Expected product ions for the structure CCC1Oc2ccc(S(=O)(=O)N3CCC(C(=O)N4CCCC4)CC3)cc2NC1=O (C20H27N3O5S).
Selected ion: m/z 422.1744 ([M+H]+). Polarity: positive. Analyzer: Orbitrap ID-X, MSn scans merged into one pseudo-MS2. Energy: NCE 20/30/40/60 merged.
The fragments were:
medium (5 to 30%) | 240.032 [C10H10NO4S+] / 176.071 [C10H10NO2+] / 351.100 [C16H19N2O5S+] / 204.077 / 269.059 [C11H13N2O4S+] / 192.065 / 82.065 [C5H8N+] / 245.095 [C10H17N2O3S+]
large (over 30%) | 422.174 [C20H28N3O5S+] / 323.106 [C15H19N2O4S+] / 194.081 / 72.081 [C4H10N+]
